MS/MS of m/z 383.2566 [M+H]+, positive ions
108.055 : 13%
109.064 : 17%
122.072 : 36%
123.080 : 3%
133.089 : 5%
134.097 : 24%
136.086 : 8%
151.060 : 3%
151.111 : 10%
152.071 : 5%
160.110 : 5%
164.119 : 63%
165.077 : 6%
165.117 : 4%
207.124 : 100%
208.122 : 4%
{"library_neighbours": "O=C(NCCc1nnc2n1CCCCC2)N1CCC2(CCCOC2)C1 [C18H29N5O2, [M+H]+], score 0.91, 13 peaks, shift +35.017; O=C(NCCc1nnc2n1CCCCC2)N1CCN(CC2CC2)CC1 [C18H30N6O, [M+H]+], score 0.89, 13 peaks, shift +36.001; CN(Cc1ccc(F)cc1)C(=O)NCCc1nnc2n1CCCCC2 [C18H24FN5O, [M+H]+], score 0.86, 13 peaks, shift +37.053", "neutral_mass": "382.2481", "formula": "C21H30N6O", "precursor_ion": "C21H31N6O+", "smiles": "CN1CCN(C(=O)NCCc2nnc3n2CCCCC3)C(c2ccccc2)C1", "instrument": "Bruker timsTOF Pro 2", "collision_energy": "60 eV", "ccs": "189.0"}
